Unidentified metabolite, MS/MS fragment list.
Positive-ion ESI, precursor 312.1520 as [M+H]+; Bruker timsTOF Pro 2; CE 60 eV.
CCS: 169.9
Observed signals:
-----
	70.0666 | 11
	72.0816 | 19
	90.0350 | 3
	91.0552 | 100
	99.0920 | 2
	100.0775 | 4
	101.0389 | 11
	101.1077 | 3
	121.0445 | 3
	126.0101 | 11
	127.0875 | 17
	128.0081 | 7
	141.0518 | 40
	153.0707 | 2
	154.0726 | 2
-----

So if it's [M+H]+, the molecule itself is 312.1520 - 1.0073 = 311.1447 Da.
Got 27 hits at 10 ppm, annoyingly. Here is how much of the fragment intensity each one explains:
C15H19F2N3O2 +0.6 ppm, 98%
C10H17N9O3 -2.3 ppm, 93%
C8H16F3N9O +5.6 ppm, 88%
C15H22FN3OS -6.6 ppm, 95%
C11H15F2N9 +9.2 ppm, 94%
Final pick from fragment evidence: C15H19F2N3O2, at +0.6 ppm, RDBE 7.
The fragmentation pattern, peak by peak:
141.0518 C8H7F2+, loss of C7H13N3O2
127.0875 C6H11N2O+, loss of C9H9F2NO
121.0445 C8H6F+, loss of C7H14FN3O2
101.0389 C8H5+, loss of C7H15F2N3O2
100.0775 C5H10NO+, loss of C10H10F2N2O
72.0816 C4H10N+, loss of C11H10F2N2O2
70.0666 C4H8N+, loss of C11H12F2N2O2
So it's CC1CN(C(=O)NCc2ccc(C(F)F)cc2)CC(=O)N1C, which fits C15H19F2N3O2.
